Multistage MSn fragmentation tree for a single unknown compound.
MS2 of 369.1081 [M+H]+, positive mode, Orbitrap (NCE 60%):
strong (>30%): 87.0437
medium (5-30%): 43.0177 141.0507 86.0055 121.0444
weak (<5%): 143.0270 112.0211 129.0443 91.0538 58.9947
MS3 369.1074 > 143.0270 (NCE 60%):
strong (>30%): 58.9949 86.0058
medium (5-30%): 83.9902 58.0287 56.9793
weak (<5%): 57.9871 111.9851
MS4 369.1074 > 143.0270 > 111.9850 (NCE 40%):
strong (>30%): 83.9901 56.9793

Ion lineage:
C17H19F2N2O3S+ -(C12H12F2O2)-> C5H7N2OS+ -(CH5N)-> C4H2NOS+
Question: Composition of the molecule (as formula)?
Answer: C17H18F2N2O3S
Question: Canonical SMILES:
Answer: CC(c1cc(F)ccc1F)N(C)C(=O)c1cnc(C2(C)OCCO2)s1
